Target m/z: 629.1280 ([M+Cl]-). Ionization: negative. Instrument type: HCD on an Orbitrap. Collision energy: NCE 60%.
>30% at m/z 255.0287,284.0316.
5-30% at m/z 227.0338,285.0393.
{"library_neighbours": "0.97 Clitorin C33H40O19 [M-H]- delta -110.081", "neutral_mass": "594.1585", "candidate_formulas": "C27H30O15 (+0.2 ppm), C17H36ClF4N6O4PS2 (-2.6 ppm), C34H31N2O2PS2 (+3.6 ppm); 446 CHNOPSFCl formulas within 5 ppm", "formula": "C27H30O15", "class": "Phenylpropanoids and polyketides > Flavonoids", "np_class": "Shikimates and Phenylpropanoids > Flavonoids", "smiles": "CC1OC(Oc2c(-c3ccc(O)cc3)oc3cc(O)cc(O)c3c2=O)C(OC2OC(CO)C(O)C(O)C2O)C(O)C1O", "name": "Kaempferol-3-O-glucosyl(1-2)rhamnoside"}
